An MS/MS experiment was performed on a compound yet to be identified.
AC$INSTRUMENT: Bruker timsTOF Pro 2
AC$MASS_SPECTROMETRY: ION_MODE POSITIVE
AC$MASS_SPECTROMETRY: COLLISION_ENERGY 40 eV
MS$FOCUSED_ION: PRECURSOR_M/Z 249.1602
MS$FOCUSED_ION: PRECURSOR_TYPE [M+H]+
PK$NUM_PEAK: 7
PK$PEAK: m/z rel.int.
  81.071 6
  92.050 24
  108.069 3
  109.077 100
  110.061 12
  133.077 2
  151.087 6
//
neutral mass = 248.1525
precursor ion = C14H21N2O2+
fragments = 109.077 C6H9N2+; 92.050 C6H6N+; 81.071 C6H9+
formula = C14H20N2O2
rdbe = 6
groups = amide, benzene ring
smiles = CC(=O)Nc1cccc(NC(=O)CCC(C)C)c1
